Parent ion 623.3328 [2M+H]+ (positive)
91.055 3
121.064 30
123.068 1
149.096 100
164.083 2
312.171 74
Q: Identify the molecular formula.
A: C18H21N3O2
Q: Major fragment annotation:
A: 312.171 C18H22N3O2+, 149.096 C10H13O+, 121.064 C8H9O+
Q: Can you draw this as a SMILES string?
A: c1[nH]c(C(=O)N(CC)C(C)Cc2ccc(OC)cc2)cc1C#N
Q: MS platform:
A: Bruker timsTOF Pro 2
Q: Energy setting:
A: 20/40/60 eV combined
Q: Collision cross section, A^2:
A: 240.7
